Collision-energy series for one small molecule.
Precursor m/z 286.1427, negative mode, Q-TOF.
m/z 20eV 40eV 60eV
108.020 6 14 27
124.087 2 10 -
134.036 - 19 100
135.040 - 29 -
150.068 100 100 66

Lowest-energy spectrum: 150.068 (C7H8N3O-) on top. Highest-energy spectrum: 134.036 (C6H4N3O-) on top.
adduct: [M-H]-
fragments: 150.068 C7H8N3O-, 134.036 C6H4N3O-, 124.087 C6H10N3-, 108.020 C4H2N3O-
formula: C13H17N7O
smiles: CC(C)c1cc(NC(=O)Nc2ccn(CCC#N)n2)[nH]n1
